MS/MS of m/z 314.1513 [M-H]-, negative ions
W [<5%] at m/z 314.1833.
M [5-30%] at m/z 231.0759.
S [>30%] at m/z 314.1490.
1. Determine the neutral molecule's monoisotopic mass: 315.1583
2. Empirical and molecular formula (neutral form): C17H21N3O3
3. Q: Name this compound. N-(3-tert-butyl-1,2-oxazol-5-yl)-2-(cyclopropylmethoxy)pyridine-4-carboxamide
4. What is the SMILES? CC(C)(C)c1cc(NC(=O)c2ccnc(OCC3CC3)c2)on1
5. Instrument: Orbitrap ID-X
6. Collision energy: 20% (normalized)
